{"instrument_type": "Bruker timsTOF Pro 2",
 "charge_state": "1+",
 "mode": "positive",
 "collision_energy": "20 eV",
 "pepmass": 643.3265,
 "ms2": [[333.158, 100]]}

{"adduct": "[2M+Na]+", "formula": "C19H22N2O2", "fragments": "333.158 C19H22N2NaO2+"}
